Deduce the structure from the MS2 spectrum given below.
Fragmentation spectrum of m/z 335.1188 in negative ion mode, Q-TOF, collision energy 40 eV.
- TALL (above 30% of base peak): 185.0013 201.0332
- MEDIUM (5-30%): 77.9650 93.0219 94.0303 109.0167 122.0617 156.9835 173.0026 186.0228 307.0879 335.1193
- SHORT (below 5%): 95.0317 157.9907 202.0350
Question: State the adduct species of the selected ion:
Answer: [M-H]-
Question: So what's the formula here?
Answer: C15H20N4O3S
Question: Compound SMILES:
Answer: c1cc(OCC)ncc1S(=O)(=O)NCC1CCn2ccnc2C1
Question: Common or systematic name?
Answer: 6-ethoxy-N-({5H,6H,7H,8H-imidazo[1,2-a]pyridin-7-yl}methyl)pyridine-3-sulfonamide
